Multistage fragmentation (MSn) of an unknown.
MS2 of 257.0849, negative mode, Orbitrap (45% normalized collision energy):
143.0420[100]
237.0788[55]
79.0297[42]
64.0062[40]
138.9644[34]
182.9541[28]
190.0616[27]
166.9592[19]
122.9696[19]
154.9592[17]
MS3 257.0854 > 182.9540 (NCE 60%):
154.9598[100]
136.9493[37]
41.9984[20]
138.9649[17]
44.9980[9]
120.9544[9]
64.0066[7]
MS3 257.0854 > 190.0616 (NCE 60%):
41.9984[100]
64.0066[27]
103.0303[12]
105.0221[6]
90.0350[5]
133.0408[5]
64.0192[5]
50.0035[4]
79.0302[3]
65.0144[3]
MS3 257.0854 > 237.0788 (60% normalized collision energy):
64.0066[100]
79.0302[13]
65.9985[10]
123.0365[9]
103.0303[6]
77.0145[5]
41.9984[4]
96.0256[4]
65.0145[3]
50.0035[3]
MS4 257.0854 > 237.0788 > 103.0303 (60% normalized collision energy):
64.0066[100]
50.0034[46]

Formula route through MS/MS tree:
C10H11F2N4O2- -(CH3F2N)-> C9H8N3O2-
C10H11F2N4O2- -(FH)-> C10H10FN4O2- -(C4H7FN2O2)-> C6H3N2-
Adduct: [M-H]-
Formula: C10H12F2N4O2
Smiles: Cn1c(NCC(C)(F)F)c(C#N)c(=O)n(C)c1=O
